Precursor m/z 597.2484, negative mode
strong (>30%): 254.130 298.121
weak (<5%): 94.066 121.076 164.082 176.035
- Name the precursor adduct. [2M-H]-
- Calc. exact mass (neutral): 299.1270
- Chemical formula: C16H17N3O3
- Write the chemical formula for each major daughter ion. 298.121 C16H16N3O3-, 254.130 C15H16N3O-
- Connectivity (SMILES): Cc1ccc(NC(=O)c2c(C3CC3)cnn2C)cc1C(=O)O
- Instrument: Bruker timsTOF Pro 2
- Collision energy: 40 eV
- CCS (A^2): 242.2
